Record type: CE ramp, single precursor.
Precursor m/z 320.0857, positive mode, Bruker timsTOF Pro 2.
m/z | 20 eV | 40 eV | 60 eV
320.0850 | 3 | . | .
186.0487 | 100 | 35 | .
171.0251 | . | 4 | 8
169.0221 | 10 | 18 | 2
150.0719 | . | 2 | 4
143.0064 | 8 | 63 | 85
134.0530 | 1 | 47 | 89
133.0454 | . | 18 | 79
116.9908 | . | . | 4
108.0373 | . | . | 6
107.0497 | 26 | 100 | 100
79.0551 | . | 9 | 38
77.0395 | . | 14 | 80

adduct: [M+H]+
formula: C17H15ClFNO2
smiles: O=C(Cc1ccccc1O)NC1CC1c1ccc(Cl)c(F)c1
